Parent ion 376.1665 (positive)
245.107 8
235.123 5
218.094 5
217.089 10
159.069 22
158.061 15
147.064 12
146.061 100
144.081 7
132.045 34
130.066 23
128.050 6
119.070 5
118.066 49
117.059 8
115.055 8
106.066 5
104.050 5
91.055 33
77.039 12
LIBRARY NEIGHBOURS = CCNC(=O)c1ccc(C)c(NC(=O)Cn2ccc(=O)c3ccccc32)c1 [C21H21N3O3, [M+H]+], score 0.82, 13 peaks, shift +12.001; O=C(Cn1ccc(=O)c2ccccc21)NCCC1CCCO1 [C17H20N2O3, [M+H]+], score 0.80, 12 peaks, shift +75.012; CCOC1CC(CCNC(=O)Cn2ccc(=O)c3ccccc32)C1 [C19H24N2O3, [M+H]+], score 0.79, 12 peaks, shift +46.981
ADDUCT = [M+H]+
CANDIDATE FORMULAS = C12H30N3O6PS (-0.2 ppm), C22H21N3O3 (+2.5 ppm), C20H20F3N3O (+9.0 ppm), C13H31Cl2N5OS (-9.1 ppm); 83 CHNOPSFCl formulas within 10 ppm
FORMULA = C22H21N3O3
SMILES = O=C(Cn1ccc(=O)c2ccccc21)Nc1cccc(CN2CCCC2=O)c1
INSTRUMENT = Bruker timsTOF Pro 2
COLLISION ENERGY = 60 eV
CCS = 179.5
